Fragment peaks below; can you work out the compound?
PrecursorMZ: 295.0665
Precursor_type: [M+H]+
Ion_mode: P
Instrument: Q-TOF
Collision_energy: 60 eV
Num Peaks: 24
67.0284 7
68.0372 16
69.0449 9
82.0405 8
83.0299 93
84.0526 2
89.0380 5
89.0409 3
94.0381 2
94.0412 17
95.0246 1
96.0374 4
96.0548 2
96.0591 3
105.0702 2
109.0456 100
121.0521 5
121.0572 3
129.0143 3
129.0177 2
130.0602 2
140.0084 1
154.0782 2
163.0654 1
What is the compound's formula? C12H11FN4O2S. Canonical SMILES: C(#N)Cn1cc(NS(=O)(=O)c2cc(C)cc(F)c2)cn1.
